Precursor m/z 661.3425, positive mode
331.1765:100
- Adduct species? [2M+H]+
- Provide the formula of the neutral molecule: C17H22N4O3
- Major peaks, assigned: 331.1765 C17H23N4O3+
- Ring/double-bond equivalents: 9
- MS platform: Bruker timsTOF Pro 2
- Energy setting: 20 eV
- Collision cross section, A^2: 255.0
